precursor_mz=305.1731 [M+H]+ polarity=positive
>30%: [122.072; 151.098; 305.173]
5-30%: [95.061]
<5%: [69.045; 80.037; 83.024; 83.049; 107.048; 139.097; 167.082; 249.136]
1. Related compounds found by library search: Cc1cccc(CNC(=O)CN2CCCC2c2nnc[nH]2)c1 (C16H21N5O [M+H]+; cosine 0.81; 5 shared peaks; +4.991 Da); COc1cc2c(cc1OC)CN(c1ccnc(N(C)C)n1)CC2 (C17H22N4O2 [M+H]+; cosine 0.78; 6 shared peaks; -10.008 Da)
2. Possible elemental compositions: C11H21FN6O3 (-0.3 ppm), C9H23F3N6S (+0.4 ppm), C16H23F3O2 (+2.7 ppm), C14H20N6O2 (+3.5 ppm), C13H24N2O6 (+7.8 ppm); 22 CHNOPSFCl formulas within 10 ppm
3. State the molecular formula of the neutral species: C14H20N6O2
4. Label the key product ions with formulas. 167.082 C8H11N2O2+, 151.098 C7H11N4+, 139.097 C6H11N4+, 122.072 C6H8N3+, 95.061 C5H7N2+, 83.049 C5H7O+, 83.024 C3H3N2O+, 69.045 C3H5N2+
5. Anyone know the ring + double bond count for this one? 8
6. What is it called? N2,N2-dimethyl-N4-{[(2S,3S)-2-(3-methyl-1,2,4-oxadiazol-5-yl)oxolan-3-yl]methyl}pyrimidine-2,4-diamine
7. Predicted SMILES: Cc1noc(C2OCCC2CNc2ccnc(N(C)C)n2)n1
8. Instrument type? Bruker timsTOF Pro 2
9. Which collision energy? 20/40/60 eV combined
10. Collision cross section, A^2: 171.0
